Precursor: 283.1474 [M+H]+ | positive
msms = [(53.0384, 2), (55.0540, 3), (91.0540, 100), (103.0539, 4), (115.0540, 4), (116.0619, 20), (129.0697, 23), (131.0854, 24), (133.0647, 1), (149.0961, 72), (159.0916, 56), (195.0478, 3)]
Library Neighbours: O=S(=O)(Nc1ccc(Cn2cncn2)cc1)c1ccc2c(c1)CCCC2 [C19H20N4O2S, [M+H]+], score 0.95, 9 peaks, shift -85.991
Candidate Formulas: C14H22N2O2S (-0.3 ppm), C13H24ClFO3 (+1.1 ppm), C22H18 (-2.6 ppm); 10 CHNOPSFCl formulas within 5 ppm
Formula: C14H22N2O2S
Precursor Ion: C14H23N2O2S+
Fragments: 131.0854 C10H11+, 129.0697 C10H9+, 116.0619 C9H8+, 115.0540 C9H7+, 91.0540 C7H7+
Groups: primary amine; sulfonamide; benzene ring
Smiles: CC(N)CCNS(=O)(=O)c1ccc2c(c1)CCCC2
Instrument: Orbitrap ID-X
Collision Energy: NCE 60%
